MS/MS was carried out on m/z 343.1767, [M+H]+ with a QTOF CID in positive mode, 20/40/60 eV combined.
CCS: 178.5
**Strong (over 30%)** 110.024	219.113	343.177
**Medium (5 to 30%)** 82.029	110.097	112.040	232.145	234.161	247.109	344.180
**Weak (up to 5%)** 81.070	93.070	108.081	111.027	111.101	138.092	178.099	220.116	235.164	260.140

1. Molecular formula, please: C18H22N4O3
2. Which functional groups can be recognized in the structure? amide; pyrrolidine
3. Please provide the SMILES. Cc1nocc1C(=O)N1CC2CCCC2(c2nc(CC3CC3)no2)C1
